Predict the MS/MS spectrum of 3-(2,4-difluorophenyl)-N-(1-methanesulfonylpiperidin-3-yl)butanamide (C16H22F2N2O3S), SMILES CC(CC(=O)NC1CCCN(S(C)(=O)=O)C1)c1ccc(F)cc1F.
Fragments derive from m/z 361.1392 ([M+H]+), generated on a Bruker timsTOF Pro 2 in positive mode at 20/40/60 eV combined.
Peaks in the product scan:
361.1396:32 [C16H23F2N2O3S+] 179.0855:94 162.0587:58 [C6H12NO2S+] 141.0514:100 [C8H7F2+] 127.0358:6 [C7H5F2+] 121.0450:20 [C8H6F+] 108.0116:5 [C2H6NO2S+] 101.0388:17 [C8H5+] 84.0814:18 [C5H10N+] 75.0234:2 [C6H3+]
CCS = 176.1
